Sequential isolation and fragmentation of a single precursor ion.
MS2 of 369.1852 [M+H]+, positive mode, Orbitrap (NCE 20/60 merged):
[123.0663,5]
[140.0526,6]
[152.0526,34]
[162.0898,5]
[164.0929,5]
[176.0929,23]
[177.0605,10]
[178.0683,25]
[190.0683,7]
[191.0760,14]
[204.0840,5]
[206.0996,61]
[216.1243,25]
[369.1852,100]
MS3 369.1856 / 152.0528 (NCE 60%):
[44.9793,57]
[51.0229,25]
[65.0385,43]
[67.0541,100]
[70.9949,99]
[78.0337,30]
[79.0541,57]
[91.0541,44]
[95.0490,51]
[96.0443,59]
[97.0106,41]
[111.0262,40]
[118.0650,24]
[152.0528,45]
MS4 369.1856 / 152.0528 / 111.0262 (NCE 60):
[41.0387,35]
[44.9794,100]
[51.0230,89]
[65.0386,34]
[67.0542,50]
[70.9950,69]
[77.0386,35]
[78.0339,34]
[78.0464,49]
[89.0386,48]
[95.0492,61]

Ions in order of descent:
C19H25N6S+, minus C11H15N5 gives C8H10NS+, minus C2H3N gives C6H7S+
1. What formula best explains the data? C19H24N6S
2. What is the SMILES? CCc1cc(N2CCCC(c3nc4c(s3)CCCC4)C2)n2ncnc2n1
